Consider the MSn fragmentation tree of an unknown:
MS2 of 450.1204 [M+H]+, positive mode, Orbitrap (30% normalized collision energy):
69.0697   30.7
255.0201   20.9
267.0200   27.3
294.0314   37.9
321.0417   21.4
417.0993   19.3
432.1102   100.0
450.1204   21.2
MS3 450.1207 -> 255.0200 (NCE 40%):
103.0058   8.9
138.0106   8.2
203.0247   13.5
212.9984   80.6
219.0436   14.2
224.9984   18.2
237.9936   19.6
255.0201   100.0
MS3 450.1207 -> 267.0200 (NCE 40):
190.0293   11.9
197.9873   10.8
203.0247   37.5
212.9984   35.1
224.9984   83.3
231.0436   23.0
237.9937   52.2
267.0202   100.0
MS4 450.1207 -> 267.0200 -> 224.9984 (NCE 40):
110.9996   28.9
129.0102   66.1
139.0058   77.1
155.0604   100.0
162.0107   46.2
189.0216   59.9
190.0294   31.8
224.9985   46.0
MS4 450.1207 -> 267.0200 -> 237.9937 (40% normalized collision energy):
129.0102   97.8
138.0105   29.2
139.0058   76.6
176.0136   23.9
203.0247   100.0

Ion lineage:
C19H22Cl2N7O2+ -(C9H13N3O2)-> C10H9Cl2N4+
Formula	C19H21Cl2N7O2
Smiles	O=C(CCCCCn1cc(Nc2ncc(Cl)c(Nc3ccc(Cl)cc3)n2)cn1)NO
Name	JAK/HDAC-IN-1
